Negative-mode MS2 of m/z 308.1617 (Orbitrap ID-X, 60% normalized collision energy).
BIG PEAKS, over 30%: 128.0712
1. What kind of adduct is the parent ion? [M-H]-
2. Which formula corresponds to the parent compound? C15H23N3O4
3. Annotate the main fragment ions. 128.0712 C6H10NO2-
4. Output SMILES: CC(C)(C)c1coc(CNC(=O)N2CCCC(C(=O)O)C2)n1
